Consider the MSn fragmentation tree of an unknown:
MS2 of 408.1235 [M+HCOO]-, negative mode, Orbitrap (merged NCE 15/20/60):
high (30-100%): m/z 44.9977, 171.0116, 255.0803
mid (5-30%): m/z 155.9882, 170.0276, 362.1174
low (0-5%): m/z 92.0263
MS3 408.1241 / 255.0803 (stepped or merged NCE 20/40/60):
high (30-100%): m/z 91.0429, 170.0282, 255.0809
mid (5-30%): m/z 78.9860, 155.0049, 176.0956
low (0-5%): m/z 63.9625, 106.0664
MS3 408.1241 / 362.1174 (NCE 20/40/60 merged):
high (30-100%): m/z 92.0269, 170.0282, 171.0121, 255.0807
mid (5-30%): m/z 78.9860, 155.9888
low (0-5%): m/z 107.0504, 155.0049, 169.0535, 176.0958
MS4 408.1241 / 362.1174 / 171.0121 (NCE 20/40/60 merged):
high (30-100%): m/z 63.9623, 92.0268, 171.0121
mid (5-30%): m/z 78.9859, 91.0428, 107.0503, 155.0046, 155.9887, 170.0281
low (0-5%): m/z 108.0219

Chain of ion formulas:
C18H22N3O6S-, minus CH2O2 gives C17H20N3O4S-, minus C10H13N3O gives C7H7O3S-
Provide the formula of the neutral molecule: C17H21N3O4S. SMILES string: c1ccc(CNC(=O)CC(C)N)c(Oc2cccc(S(C)(=O)=O)c2)n1.
